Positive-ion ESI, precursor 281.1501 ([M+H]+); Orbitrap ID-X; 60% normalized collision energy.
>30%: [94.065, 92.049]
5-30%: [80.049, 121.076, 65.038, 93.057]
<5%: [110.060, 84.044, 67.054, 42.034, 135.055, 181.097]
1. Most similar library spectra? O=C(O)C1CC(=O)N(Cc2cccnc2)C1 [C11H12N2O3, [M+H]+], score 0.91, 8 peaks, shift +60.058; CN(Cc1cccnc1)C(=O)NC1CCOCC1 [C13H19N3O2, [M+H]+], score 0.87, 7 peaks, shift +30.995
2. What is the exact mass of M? 280.1423
3. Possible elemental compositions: C14H20N2O4 (+1.8 ppm), C11H21FN2O5 (-2.2 ppm), C12H22F2N2OS (+2.6 ppm), C17H19F3 (-3.8 ppm), C12H25O5P (-4.1 ppm); 10 CHNOPSFCl formulas within 5 ppm
4. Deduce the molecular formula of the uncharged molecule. C14H20N2O4
5. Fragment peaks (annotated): 94.065 C6H8N+; 92.049 C6H6N+; 80.049 C5H6N+
6. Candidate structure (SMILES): CC(C)(C)OC(=O)N(CCC(=O)O)Cc1cccnc1
